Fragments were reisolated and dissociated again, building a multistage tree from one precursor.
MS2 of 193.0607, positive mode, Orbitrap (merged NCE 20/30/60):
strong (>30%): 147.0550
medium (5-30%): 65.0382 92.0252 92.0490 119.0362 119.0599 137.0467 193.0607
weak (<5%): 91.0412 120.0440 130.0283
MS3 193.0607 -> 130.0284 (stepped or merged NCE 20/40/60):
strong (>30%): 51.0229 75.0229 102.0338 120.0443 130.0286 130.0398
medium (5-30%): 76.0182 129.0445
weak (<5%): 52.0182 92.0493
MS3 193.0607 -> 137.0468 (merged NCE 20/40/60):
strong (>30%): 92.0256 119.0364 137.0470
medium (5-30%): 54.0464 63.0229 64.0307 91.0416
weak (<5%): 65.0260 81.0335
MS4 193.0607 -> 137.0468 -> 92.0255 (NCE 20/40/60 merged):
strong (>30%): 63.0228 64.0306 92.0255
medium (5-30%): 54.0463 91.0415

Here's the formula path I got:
C9H9N2O3+ -(CH5NO2)-> C8H4NO+
Q: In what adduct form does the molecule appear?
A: [M+H]+
Q: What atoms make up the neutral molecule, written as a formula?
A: C9H8N2O3
Q: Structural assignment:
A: O=C(O)Cn1[nH]c2ccccc2c1=O
